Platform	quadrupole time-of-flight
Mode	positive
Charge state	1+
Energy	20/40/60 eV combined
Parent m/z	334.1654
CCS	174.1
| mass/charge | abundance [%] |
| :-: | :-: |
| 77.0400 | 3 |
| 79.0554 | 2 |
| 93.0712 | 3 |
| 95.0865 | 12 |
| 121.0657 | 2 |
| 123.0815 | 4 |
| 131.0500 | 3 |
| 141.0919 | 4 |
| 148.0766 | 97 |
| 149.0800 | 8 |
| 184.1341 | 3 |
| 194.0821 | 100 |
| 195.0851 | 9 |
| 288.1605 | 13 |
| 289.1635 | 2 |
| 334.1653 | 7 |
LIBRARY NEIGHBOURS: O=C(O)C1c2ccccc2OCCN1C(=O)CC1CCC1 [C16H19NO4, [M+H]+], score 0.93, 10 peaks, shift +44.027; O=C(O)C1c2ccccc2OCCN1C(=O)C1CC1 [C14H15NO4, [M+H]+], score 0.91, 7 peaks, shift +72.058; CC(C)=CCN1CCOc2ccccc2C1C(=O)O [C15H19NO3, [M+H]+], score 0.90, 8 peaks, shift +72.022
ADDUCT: [M+H]+
CANDIDATE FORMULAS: C18H23NO5 (+1.5 ppm), C13H24ClN5O3 (+4.1 ppm), C17H24N3O2P (-7.5 ppm), C10H26Cl2FN7 (-8.9 ppm), C22H23NS (+9.0 ppm); 37 CHNOPSFCl formulas within 10 ppm
FORMULA: C18H23NO5
FRAGMENTS: 288.1605 C17H22NO3+; 194.0821 C10H12NO3+; 148.0766 C9H10NO+; 141.0919 C8H13O2+; 131.0500 C9H7O+; 123.0815 C8H11O+; 95.0865 C7H11+; 93.0712 C7H9+
NEUTRAL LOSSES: CH2O2 (formic acid (or H2O + CO)) to 288.1605
DIAGNOSTIC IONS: 77.0400 = phenyl
SMILES: O=C(O)C1c2ccccc2OCCN1C(=O)CCC1CCOCC1
NAME: 4-[3-(oxan-4-yl)propanoyl]-2,3,4,5-tetrahydro-1,4-benzoxazepine-5-carboxylic acid
